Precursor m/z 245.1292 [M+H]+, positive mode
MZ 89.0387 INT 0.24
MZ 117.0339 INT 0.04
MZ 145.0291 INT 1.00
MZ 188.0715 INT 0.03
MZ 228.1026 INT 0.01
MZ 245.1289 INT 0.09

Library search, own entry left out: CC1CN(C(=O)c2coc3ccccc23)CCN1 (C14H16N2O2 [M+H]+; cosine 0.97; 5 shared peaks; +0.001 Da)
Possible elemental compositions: C7H16N8S (+0.2 ppm), C11H17FN2O3 (-1.6 ppm), C14H16N2O2 (+3.1 ppm); 12 CHNOPSFCl formulas within 10 ppm
Which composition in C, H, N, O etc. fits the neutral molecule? C14H16N2O2
MS2 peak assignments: 188.0715 C11H10NO2+; 145.0291 C9H5O2+; 117.0339 C8H5O+; 89.0387 C7H5+
Which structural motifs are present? amide; secondary amine; benzene ring; piperazine; furan
So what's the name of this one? 1-(1-benzofuran-3-carbonyl)-2-methylpiperazine
Structure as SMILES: CC1CNCCN1C(=O)c1coc2ccccc12
MS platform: Bruker timsTOF Pro 2
CE: 20/40/60 eV combined
Collision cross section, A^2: 157.4
